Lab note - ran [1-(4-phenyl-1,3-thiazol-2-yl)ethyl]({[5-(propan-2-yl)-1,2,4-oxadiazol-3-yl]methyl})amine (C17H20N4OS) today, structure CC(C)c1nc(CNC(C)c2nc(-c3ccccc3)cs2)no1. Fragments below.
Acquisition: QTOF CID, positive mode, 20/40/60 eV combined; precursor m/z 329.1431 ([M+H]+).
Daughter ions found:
# +++ (> 30 %)
188.054 [C11H10NS+]
# ++ (5–30 %)
91.055; 134.019; 135.027; 162.038 [C9H8NS+]; 168.114 [C8H14N3O+]
Ion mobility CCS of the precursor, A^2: 177.0
